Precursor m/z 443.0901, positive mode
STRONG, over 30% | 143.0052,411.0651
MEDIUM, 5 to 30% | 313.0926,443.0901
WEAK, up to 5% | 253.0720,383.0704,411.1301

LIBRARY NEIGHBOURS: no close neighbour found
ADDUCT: [M+H]+
NEUTRAL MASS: 442.0844
FORMULA: C21H16ClFN4O4
SMILES: COC(=O)c1cccc(-n2ccn3c(=O)n(Cc4c(F)cccc4Cl)nc3c2=O)c1C
INSTRUMENT: Orbitrap ID-X
COLLISION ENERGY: NCE 30
